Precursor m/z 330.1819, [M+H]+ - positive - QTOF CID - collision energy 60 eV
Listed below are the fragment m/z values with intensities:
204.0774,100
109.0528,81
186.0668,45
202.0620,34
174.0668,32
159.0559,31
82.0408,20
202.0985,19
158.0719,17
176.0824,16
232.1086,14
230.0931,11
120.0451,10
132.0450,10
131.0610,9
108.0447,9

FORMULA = C18H23N3O3
SMILES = CCn1ccnc(Nc2ccc(OCC3CCOCC3)cc2)c1=O
